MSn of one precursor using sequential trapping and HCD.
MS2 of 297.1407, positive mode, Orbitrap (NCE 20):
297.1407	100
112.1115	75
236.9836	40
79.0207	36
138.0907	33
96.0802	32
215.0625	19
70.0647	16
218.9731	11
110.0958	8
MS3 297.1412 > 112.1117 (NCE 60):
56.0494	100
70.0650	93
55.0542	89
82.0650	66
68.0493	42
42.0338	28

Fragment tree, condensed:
C15H19F2N2O2+ -(C8H5F2NO2)-> C7H14N+
- What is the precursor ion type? [M+H-H2O]+
- Neutral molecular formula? C15H20F2N2O3
- SMILES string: O(C)c1cc(F)c(F)cc1NC(=O)N1CCC(O)(CC)CC1
